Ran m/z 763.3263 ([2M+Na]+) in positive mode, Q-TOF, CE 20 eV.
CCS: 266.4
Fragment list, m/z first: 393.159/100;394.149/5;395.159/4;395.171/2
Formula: C24H22N2O2. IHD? 15.
